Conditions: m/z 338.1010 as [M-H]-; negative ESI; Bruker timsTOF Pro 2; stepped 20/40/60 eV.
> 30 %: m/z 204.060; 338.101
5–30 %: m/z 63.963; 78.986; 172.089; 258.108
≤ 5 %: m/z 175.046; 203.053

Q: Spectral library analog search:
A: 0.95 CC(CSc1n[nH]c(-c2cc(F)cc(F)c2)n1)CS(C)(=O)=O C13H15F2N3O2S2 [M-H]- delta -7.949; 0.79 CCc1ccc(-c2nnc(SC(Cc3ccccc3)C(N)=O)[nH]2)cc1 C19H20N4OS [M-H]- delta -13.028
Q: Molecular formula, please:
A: C15H21N3O2S2
Q: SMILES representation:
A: CS(=O)(=O)CC(C)CSc1nnc(-c2ccc(CC)cc2)[nH]1
